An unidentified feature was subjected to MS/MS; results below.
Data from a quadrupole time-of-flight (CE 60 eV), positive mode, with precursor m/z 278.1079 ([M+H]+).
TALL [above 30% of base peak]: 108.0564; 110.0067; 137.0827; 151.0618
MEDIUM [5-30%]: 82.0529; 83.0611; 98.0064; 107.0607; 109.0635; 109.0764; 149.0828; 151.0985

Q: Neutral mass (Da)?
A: 277.0997
Q: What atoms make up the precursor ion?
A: C12H16N5OS+
Q: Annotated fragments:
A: 151.0985 C7H11N4+; 151.0618 C6H7N4O+; 149.0828 C7H9N4+; 137.0827 C6H9N4+; 110.0067 C5H4NS+; 108.0564 C5H6N3+; 98.0064 C4H4NS+
Q: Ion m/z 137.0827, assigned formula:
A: C6H9N4+
Q: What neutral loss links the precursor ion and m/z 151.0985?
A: C5H5NOS
Q: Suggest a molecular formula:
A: C12H15N5OS
Q: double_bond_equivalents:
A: 8
Q: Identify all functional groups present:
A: aniline nitrogen; morpholine; thiazole; pyrimidine
Q: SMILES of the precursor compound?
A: Cc1cc(N2CCOC(c3nccs3)C2)nc(N)n1
Q: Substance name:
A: 4-methyl-6-[2-(1,3-thiazol-2-yl)morpholin-4-yl]pyrimidin-2-amine
